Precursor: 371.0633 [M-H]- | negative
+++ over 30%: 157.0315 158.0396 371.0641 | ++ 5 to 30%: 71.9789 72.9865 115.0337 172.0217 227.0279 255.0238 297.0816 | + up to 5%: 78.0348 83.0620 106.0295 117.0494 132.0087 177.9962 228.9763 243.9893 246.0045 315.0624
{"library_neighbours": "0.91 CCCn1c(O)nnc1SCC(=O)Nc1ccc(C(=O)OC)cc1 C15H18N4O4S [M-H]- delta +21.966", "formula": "C14H14F2N4O4S", "smiles": "CCCn1c(O)nnc1SCC(=O)Nc1ccc2c(c1)OC(F)(F)O2", "instrument": "Bruker timsTOF Pro 2", "collision_energy": "stepped 20/40/60 eV", "ccs": "183.0"}
